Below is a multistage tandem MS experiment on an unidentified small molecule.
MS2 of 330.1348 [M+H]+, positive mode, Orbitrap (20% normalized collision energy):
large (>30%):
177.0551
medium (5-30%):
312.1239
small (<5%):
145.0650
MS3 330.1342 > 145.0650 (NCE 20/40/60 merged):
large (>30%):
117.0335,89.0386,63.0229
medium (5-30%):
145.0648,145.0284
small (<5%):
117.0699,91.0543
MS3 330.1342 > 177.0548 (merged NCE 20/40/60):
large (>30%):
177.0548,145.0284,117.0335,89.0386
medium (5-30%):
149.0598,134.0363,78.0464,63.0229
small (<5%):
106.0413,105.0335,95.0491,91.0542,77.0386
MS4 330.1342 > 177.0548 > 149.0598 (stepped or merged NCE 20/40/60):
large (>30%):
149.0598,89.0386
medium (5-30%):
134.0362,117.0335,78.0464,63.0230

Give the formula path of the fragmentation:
C18H20NO5+ -(C8H11NO4)-> C10H9O+
C18H20NO5+ -(C8H11NO2)-> C10H9O3+ -(CO)-> C9H9O2+
1. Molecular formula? C18H19NO5
2. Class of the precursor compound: Phenylpropanoids and polyketides > Cinnamic acids and derivatives > Hydroxycinnamic acids and derivatives
3. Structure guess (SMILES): COc1cc(C=CC(=O)NCC(O)c2ccc(O)cc2)ccc1O
4. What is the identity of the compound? N-trans-Feruloyloctopamine
5. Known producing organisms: Solanum melongena, Caroxylon tetrandrum, Solanum tuberosum, Antidesma pentandrum and 1 more
